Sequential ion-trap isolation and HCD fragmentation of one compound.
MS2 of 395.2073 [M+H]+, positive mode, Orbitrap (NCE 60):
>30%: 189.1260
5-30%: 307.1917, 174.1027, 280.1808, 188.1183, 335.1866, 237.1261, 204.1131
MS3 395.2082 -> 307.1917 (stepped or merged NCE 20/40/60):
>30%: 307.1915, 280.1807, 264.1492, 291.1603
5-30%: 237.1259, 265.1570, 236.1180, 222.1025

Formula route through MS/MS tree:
C22H27N4O3+ -(C3H4O3)-> C19H23N4+
1. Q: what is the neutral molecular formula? C22H26N4O3
2. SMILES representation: n1(C)nc(C)c2c(C(=O)NC(Cc3ccccc3)C(=O)OC)cc(C(C)C)nc21
3. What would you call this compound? EiM08-20278
